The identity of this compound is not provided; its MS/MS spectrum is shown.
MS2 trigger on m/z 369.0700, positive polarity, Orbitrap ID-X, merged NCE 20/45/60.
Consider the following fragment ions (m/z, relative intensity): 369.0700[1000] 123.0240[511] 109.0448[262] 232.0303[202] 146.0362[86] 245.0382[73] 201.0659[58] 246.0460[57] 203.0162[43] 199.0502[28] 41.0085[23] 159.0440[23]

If [M+H]+ is correct, the neutral compound is 369.0700 - 1.0073 = 368.0627 Da.
With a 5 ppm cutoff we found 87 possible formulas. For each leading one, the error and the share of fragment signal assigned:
C11H9FN8O6 -0.5 ppm, 98%
C19H13FN2O3S -1.0 ppm, 98%
C16H11F3N2O5 +1.9 ppm, 98%
Coverage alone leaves C19H13FN2O3S and C11H9FN8O6 tied. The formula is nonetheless C19H13FN2O3S (-1.0 ppm, RDBE 14).
Main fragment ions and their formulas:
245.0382 C12H9N2O2S+, loss of C7H5FO
232.0303 C11H8N2O2S+, loss of C8H6FO
201.0659 C11H9N2O2+, loss of C8H5FOS
123.0240 C7H4FO+, loss of C12H10N2O2S
109.0448 C7H6F+, loss of C12H8N2O3S; fluorobenzyl
Annotated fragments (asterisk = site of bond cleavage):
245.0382 *CSc1ccc(-c2ccc3c(c2)OCO3)nn1
232.0303 *Sc1ccc(-c2ccc3c(c2)OCO3)nn1
201.0659 *c1ccc(-c2ccc3c(c2)OCO3)nn1
123.0240 *C(=O)c1ccc(F)cc1
Formula C19H13FN2O3S - structure O=C(CSc1ccc(-c2ccc3c(c2)OCO3)nn1)c1ccc(F)cc1.
